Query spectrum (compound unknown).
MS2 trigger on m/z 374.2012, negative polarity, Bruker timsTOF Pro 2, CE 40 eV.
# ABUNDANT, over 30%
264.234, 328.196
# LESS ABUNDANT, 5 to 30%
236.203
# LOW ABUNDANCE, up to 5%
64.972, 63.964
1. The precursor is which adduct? [M+HCOO]-
2. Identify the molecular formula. C17H31NO3S
3. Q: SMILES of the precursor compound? CCC(C)(C)C1CCC(NC(=O)C2CCS(=O)(=O)CC2)CC1
